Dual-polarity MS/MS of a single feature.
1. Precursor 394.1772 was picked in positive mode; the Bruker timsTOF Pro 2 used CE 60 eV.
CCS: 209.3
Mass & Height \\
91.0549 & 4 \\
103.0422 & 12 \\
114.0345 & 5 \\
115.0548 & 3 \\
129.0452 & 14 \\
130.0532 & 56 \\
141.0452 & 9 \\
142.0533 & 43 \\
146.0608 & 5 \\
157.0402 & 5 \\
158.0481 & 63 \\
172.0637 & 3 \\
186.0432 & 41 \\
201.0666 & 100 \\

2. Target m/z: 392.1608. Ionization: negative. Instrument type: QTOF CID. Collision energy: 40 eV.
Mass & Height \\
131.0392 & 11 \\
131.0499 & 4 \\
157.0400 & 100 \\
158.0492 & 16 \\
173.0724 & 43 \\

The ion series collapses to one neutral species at 393.1699 from 394.1772 as [M+H]+; 393.1681 from 392.1608 as [M-H]-.
Top-ranked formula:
C22H23N3O4
Assigned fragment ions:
from the [M+H]+ precursor, 201.0666 C11H9N2O2+, 186.0432 C10H6N2O2+, 158.0481 C9H6N2O+, 142.0533 C9H6N2+, 130.0532 C8H6N2+
State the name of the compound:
methyl 2-{4-[1-(3-methoxyphenyl)-1H-pyrazole-3-amido]phenyl}-2-methylpropanoate
Inferred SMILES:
COC(=O)C(C)(C)c1ccc(NC(=O)c2ccn(-c3cccc(OC)c3)n2)cc1
